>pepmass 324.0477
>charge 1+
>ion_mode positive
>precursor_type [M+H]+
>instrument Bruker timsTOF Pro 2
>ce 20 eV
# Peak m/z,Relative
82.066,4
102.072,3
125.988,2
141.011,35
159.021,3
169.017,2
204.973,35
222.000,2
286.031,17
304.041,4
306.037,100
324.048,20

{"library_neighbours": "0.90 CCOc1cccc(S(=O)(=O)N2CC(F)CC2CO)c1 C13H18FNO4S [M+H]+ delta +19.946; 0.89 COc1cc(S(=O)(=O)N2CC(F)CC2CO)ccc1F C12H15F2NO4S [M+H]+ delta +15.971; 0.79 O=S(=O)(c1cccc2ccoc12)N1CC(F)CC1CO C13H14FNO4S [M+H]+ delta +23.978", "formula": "C12H15ClFNO4S", "fragments": "306.037 C12H14ClFNO3S+, 304.041 C12H15ClNO4S+, 82.066 C5H8N+", "neutral_losses": "H2O (water) to 306.037, FH (hydrogen fluoride) to 304.041", "smiles": "C1(CO)CC(F)CN1S(=O)(=O)c1cc(OC)ccc1Cl"}
